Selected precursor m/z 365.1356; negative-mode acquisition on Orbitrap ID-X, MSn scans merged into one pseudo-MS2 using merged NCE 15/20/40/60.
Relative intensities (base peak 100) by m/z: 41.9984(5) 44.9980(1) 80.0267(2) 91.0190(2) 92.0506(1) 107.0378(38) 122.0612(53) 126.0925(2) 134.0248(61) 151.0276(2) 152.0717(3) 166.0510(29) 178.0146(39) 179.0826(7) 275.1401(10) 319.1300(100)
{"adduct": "[M+HCOO]-", "neutral_mass": "320.1372", "neutral_losses": "CH2O2 (formic acid from the adduct) to 319.1300", "formula": "C16H20N2O5", "smiles": "COc1cc(NC(=O)CN2CCCCCC2=O)ccc1C(=O)O"}
